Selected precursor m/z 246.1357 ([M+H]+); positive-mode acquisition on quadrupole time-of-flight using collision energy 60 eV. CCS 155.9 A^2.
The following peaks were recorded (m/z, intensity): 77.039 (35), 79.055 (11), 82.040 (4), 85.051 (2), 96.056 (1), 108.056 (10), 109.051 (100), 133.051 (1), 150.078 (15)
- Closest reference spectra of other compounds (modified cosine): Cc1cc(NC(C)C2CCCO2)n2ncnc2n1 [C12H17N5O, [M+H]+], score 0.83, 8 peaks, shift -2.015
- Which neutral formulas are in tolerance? C12H15N5O (+3.1 ppm), C10H20N3O2P (-3.6 ppm), C12H23NS2 (+5.0 ppm), C11H19NO5 (+8.6 ppm); 8 CHNOPSFCl formulas within 10 ppm
- What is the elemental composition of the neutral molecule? C12H15N5O
- How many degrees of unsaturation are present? 8
- Identify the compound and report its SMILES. Cc1cc(NC2C=CC(CO)C2)n2ncnc2n1
